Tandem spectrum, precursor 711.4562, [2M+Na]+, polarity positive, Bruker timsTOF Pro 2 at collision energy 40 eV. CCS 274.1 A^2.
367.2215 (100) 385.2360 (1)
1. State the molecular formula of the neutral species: C18H28N6O
2. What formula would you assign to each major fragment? 367.2215 C18H28N6NaO+
